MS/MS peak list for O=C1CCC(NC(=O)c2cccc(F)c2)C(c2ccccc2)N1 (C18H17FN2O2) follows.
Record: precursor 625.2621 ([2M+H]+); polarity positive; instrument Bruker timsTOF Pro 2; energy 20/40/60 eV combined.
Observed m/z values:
313.135 100 C18H18FN2O2+
175.076 4
174.092 37 C11H12NO+
173.108 25 C11H13N2+
129.069 3 C10H9+
123.025 47 C7H4FO+
95.029 2 C6H4F+
91.054 2 C7H7+
CCS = 240.4
